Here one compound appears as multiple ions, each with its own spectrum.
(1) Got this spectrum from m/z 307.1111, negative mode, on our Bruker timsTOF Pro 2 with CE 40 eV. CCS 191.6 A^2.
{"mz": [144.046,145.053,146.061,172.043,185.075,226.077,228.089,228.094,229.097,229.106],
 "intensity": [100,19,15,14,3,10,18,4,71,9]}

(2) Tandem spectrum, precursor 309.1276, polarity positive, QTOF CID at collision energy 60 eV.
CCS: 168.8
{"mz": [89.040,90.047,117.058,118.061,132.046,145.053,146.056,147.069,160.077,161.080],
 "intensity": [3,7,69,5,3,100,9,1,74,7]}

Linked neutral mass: 308.1184 from 307.1111 as [M-H]-; 308.1203 from 309.1276 as [M+H]+
Determine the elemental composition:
C15H20N2O3S
For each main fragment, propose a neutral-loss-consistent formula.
from the [M-H]- precursor, 229.097 C13H13N2O2-, 228.089 C13H12N2O2-, 146.061 C9H8NO-, 145.053 C9H7NO-, 144.046 C9H6NO-
Can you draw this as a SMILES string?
c1[nH]c2ccc(OC)cc2c1CC(=O)NC(C)CS(C)=O
